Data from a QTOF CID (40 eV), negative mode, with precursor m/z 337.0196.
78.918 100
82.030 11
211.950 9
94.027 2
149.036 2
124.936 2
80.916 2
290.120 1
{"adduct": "[M-H]-", "neutral_mass": "338.0266", "formula": "C14H15BrN2O3", "precursor_ion": "C14H14BrN2O3-", "diagnostic_ions": "78.918 = bromide", "smiles": "Cc1cc(CN(C)Cc2ccc(C(=O)O)cc2Br)no1"}
